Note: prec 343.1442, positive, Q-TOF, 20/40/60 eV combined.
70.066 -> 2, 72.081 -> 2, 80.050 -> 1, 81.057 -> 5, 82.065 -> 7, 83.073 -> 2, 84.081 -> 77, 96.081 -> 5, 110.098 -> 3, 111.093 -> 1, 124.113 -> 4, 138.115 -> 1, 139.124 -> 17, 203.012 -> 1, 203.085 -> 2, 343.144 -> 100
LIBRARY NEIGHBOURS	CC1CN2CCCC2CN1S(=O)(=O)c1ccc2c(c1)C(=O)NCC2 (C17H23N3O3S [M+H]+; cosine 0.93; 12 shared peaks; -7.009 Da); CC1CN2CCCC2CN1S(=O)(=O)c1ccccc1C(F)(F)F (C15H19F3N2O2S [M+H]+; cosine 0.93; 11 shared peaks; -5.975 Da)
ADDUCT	[M+H]+
CANDIDATE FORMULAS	C14H22N4O4S (+2.2 ppm), C21H23ClO2 (-5.1 ppm), C14H22F4N2OS (-5.8 ppm), C14H25ClF2N2OS (+7.3 ppm), C16H26ClF3S (-7.8 ppm); 65 CHNOPSFCl formulas within 10 ppm
FORMULA	C14H22N4O4S
PRECURSOR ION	C14H23N4O4S+
GROUPS	tertiary amine, sulfonamide, piperazine, pyrrolidine, pyrimidine
SMILES	CC1CN2CCCC2CN1S(=O)(=O)c1cn(C)c(=O)n(C)c1=O
